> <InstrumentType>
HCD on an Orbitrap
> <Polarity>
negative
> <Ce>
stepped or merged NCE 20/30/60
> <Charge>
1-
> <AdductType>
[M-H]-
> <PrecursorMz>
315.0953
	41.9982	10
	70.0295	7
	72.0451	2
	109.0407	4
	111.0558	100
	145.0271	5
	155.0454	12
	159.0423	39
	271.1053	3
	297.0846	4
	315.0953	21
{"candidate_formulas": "C17H14F2N2O2 (+0.8 ppm), C10H14F2N8S (-1.4 ppm), C19H18ClFO (-1.4 ppm), C14H15F3N2O3 (-2.8 ppm); 32 CHNOPSFCl formulas within 5 ppm", "formula": "C14H15F3N2O3", "fragments": "159.0423 C8H6F3-, 155.0454 C6H7N2O3-, 111.0558 C5H7N2O-, 70.0295 C3H4NO-, 41.9982 CNO-", "smiles": "C1CN(Cc2cccc(C(F)(F)F)c2)C(CC(=O)O)C(=O)N1"}
